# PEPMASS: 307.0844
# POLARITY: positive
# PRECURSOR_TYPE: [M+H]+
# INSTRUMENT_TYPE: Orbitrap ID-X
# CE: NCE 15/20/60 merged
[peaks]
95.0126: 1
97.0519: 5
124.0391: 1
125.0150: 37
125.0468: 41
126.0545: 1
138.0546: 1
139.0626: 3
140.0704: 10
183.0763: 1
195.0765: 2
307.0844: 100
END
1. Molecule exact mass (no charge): 306.0771
2. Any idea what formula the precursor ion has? C15H16ClN2O3+
3. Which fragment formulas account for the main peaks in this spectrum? 140.0704 C7H10NO2+, 125.0150 C7H6Cl+, 97.0519 C5H7NO+
4. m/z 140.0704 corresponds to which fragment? C7H10NO2+
5. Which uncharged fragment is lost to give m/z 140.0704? C8H6ClNO
6. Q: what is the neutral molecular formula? C15H15ClN2O3
7. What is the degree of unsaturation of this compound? 9
8. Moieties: amide, methoxy, benzene ring, pyridine, aryl chloride
9. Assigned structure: COc1cn(C)c(C(=O)NCc2ccc(Cl)cc2)cc1=O
